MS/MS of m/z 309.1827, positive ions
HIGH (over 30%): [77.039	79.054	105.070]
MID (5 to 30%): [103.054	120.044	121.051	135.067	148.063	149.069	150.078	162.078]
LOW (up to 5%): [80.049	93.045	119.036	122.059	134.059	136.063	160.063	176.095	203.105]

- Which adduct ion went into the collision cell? [M+H]+
- Which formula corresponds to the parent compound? C17H20N6
- Formula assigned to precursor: C17H21N6+
- Which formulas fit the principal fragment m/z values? 120.044 C5H4N4+, 105.070 C8H9+, 103.054 C8H7+, 79.054 C6H7+, 77.039 C6H5+
- Signature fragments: 77.039 = phenyl
- Deduced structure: Cc1ccccc1CN1CCN(c2ncnc3[nH]ncc23)CC1
- Instrument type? Bruker timsTOF Pro 2
- Collision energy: 60 eV
- Collision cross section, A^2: 178.5
